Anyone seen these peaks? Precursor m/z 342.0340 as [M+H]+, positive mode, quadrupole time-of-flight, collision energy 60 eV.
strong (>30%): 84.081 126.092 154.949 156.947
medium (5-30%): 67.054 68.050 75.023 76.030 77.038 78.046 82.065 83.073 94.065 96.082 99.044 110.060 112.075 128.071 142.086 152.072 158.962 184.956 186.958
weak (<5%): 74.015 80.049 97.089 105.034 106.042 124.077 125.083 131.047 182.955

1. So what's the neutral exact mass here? 341.0263
2. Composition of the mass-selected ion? C14H17BrNO4+
3. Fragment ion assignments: 154.949 C6H4Br+, 126.092 C7H12NO+, 84.081 C5H10N+, 82.065 C5H8N+, 78.046 C6H6+
4. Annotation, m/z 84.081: C5H10N+
5. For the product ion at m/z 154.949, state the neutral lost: C8H13NO4
6. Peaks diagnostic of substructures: 84.081 = tetrahydropyridinium (piperidine type), 77.038 = phenyl
7. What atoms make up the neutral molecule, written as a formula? C14H16BrNO4
8. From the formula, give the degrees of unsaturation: 7
9. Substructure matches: carboxylic acid, amide, benzene ring, piperidine, aryl bromide
10. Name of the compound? 1-[2-(3-bromophenoxy)acetyl]piperidine-3-carboxylic acid
11. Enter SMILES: O=C(O)C1CCCN(C(=O)COc2cccc(Br)c2)C1
